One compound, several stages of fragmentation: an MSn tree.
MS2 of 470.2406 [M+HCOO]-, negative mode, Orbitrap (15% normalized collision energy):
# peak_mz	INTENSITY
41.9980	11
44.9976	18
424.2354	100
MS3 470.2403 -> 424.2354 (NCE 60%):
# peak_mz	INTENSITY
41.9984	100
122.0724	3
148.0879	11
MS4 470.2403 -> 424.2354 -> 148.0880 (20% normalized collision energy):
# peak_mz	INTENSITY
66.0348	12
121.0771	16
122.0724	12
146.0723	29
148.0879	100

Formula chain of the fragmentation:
C24H32N5O5- -(CH2O2)-> C23H30N5O3- -(C15H20N2O3)-> C8H10N3-
Question: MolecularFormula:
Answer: C23H31N5O3
Question: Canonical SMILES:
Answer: COc1ccccc1CC(C)CC(=O)N1CCN(c2nnc(C)c(C)c2C(N)=O)CC1
